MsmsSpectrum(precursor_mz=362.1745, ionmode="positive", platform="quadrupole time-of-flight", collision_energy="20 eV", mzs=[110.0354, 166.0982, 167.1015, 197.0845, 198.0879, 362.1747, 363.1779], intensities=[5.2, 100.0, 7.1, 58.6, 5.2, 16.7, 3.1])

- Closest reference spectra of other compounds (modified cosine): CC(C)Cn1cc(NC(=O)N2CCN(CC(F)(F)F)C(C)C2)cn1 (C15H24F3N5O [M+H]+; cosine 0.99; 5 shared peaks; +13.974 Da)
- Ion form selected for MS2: [M+H]+
- What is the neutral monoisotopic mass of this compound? 361.1669
- Formula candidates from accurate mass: C18H24ClN5O (+0.8 ppm), C13H29FNO7P (+1.8 ppm), C18H29ClFNOS (+8.3 ppm), C17H29FNO2PS (+8.7 ppm); 61 CHNOPSFCl formulas within 10 ppm
- What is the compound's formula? C18H24ClN5O
- Any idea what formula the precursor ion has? C18H25ClN5O+
- What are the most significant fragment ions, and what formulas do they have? 197.0845 C10H14ClN2+, 166.0982 C8H12N3O+, 110.0354 C4H4N3O+
- Output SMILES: CC(C)Cn1cc(NC(=O)N2CCN(c3ccccc3Cl)CC2)cn1
